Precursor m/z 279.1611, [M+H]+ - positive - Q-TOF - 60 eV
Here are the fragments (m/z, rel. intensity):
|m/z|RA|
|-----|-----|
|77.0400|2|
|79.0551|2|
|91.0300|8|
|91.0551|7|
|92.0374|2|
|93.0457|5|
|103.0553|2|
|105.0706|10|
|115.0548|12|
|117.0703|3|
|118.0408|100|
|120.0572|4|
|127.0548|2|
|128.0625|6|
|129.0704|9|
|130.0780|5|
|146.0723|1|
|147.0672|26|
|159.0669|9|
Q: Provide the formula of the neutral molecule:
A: C17H18N4
Q: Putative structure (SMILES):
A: Cc1cccc(C2CCN(c3ncnc4[nH]ccc34)C2)c1
